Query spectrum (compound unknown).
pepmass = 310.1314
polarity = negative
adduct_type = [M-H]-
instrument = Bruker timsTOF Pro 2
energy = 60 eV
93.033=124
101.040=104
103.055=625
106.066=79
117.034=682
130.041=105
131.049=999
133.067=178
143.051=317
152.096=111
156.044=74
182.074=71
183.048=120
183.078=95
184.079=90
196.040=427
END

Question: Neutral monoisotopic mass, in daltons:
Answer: 311.1382
Question: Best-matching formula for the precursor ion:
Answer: C16H16N5O2-
Question: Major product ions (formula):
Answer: 143.051 C10H7O-, 133.067 C9H9O-, 131.049 C9H7O-, 117.034 C8H5O-, 103.055 C8H7-
Question: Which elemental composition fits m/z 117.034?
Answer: C8H5O-
Question: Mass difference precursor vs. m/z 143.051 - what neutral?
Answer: C6H9N5O
Question: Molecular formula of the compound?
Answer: C16H17N5O2
Question: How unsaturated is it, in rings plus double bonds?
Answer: 11
Question: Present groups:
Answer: amide, benzene ring, piperidine, furan
Question: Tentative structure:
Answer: Cc1c(C(=O)N2CCCC(c3nnn[nH]3)C2)oc2ccccc12
Question: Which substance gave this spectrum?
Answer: 1-(3-methyl-1-benzofuran-2-carbonyl)-3-(1H-1,2,3,4-tetrazol-5-yl)piperidine
